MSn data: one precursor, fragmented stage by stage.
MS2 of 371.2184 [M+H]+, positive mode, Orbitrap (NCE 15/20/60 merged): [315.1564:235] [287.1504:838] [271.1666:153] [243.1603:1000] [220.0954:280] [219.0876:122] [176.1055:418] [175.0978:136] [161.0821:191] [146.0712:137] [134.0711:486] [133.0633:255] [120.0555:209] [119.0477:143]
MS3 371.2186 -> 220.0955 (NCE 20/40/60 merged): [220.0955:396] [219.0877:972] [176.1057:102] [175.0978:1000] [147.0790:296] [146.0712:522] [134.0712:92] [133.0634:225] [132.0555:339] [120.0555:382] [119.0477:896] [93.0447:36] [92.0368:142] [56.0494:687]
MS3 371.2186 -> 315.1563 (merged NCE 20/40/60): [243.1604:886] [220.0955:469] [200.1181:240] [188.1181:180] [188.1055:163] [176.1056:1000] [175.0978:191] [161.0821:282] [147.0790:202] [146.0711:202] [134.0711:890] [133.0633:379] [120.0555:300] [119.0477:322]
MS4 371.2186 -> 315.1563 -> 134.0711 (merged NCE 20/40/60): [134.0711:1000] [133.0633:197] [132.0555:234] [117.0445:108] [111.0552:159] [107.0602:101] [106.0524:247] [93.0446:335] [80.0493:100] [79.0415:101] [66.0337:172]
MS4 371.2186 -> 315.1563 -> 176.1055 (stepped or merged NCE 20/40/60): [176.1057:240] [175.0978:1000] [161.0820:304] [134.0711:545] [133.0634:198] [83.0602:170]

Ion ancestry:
C19H27N6O2+ -(C4H8)-> C15H19N6O2+
1. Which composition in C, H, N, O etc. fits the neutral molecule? C19H26N6O2
2. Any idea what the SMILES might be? C(=O)(OC(C)(C)C)N1CCN(c2cccc(-n3cc(C4CC4)nn3)n2)CC1
3. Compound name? tert-butyl 4-[6-(4-cyclopropyl-1H-1,2,3-triazol-1-yl)pyridin-2-yl]piperazine-1-carboxylate
